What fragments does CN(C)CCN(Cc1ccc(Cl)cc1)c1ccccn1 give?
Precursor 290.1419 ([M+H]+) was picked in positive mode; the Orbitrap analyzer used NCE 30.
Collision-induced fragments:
tall: [245.084 [C14H14ClN2+]]
medium: [125.015 [C7H6Cl+] / 120.068 [C7H8N2+] / 119.060 [C7H7N2+]]
short: [72.080 [C4H10N+]]
